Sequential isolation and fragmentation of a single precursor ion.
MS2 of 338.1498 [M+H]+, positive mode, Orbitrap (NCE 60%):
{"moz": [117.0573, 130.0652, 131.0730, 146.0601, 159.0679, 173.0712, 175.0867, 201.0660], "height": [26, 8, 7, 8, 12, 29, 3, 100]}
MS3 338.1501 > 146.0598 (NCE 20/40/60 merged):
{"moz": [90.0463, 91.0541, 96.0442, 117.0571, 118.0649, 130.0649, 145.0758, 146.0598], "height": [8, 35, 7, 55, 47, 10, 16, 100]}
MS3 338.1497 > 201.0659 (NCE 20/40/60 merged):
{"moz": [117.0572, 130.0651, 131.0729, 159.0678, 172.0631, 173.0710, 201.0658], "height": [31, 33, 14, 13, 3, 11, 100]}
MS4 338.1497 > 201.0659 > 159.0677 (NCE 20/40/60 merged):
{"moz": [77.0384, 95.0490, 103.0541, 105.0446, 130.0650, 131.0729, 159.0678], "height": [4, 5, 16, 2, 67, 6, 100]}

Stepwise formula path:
C19H20N3O3+ -(C10H12N2O2)-> C9H8NO+
C19H20N3O3+ -(C8H11NO)-> C11H9N2O2+ -(CNO)-> C10H9NO+
1. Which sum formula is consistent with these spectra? C19H19N3O3
2. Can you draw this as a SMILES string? CCOc1ccc(NC(=O)NCc2ccnc(-c3ccco3)c2)cc1
